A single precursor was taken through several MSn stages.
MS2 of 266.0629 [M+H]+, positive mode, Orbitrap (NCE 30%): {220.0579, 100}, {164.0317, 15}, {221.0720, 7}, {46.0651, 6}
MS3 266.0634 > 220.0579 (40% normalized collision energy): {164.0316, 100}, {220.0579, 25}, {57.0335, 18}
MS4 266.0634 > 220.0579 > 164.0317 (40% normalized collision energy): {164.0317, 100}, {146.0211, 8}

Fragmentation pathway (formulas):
C10H11F3NO4+ -(CH2O2)-> C9H9F3NO2+ -(C3H4O)-> C6H5F3NO+
Formula: C10H10F3NO4
Name: 2-hydroxy-2-methyl-3-[2-oxo-5-(trifluoromethyl)-1,2-dihydropyridin-1-yl]propanoic acid
Smiles: CC(O)(Cn1cc(C(F)(F)F)ccc1=O)C(=O)O
